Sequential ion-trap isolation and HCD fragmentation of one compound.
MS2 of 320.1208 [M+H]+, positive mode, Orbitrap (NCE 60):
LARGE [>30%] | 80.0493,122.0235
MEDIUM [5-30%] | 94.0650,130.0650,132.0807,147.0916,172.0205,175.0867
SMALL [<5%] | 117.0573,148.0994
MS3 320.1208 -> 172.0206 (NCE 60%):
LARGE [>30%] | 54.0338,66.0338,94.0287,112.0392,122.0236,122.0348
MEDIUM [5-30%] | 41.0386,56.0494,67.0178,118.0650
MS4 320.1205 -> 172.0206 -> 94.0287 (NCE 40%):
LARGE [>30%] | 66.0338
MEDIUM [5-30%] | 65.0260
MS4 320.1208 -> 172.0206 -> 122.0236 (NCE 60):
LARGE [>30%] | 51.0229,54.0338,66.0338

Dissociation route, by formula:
C16H16F2N3O2+ -(C9H12N2)-> C7H4F2NO2+ -(C2F2O)-> C5H4NO+
C16H16F2N3O2+ -(C9H12N2)-> C7H4F2NO2+ -(CF2)-> C6H4NO2+
formula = C16H15F2N3O2
smiles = O=C(c1ccc(OC(F)F)nc1)N1CCCC1c1ccncc1
